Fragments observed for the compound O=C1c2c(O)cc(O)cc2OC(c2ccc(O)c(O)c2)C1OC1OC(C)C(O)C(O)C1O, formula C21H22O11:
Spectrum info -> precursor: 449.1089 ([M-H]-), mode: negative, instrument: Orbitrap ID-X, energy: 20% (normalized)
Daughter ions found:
151.0028 999 C7H3O4-
303.0499 615 C15H11O7-
285.0394 512 C15H9O6-
449.1083 268 C21H21O11-
125.0236 102 C6H5O3-
302.0422 62 C15H10O7-
178.9977 59 C8H3O5-
297.0969 44 C14H17O7-
